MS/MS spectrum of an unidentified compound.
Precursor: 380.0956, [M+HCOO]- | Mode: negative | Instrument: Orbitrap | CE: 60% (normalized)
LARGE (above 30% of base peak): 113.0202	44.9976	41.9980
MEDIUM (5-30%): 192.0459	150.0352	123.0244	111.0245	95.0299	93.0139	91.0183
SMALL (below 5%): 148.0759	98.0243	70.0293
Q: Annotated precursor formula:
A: C18H16F2NO6-
Q: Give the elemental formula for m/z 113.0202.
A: C6H3F2-
Q: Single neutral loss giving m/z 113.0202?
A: C12H13NO6
Q: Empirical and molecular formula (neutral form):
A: C17H15F2NO4
Q: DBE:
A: 10
Q: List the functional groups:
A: amide, alcohol, benzene ring, aryl fluoride
Q: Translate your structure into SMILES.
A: CC(O)(CNC(=O)c1ccc(F)cc1F)c1ccc2c(c1)OCO2
